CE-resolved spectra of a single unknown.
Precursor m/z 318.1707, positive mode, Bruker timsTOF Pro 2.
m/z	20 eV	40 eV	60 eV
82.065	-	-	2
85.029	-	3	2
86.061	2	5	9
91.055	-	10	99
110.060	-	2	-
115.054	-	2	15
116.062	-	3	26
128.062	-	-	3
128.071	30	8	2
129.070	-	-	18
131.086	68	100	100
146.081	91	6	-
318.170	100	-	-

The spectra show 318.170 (C18H24NO4+) as the strongest signal at low energy, with 131.086 (C10H11+) taking its place at high energy.
PRECURSOR_TYPE: [M+H]+
Which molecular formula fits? C18H23NO4
Please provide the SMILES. O=C(O)CC1CN(C(=O)CC2CCCc3ccccc32)CCO1
Name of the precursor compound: 2-{4-[2-(1,2,3,4-tetrahydronaphthalen-1-yl)acetyl]morpholin-2-yl}acetic acid
